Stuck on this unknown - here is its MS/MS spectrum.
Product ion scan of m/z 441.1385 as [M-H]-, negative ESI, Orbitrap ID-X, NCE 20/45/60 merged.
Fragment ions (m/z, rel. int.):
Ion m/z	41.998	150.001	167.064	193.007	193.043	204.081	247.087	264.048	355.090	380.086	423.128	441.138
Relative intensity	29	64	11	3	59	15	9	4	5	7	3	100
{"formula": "C25H22N4O2S", "smiles": "O=C(N)c1c(NC(=O)c2cc(-c3ccccc3)nc3ccccc23)sc2c1CCN(C)C2"}
